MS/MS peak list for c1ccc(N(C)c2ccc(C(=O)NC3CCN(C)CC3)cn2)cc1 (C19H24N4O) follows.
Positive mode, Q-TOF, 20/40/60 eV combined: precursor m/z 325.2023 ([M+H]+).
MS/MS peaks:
| Peak m/z | Relative intensity |
| :--- | :--- |
| 325.203 | 0.16 |
| 211.087 | 1.00 |
| 183.092 | 0.07 |
| 182.084 | 0.05 |
| 168.069 | 0.21 |
| 156.081 | 0.06 |
| 141.058 | 0.03 |
| 115.055 | 0.04 |
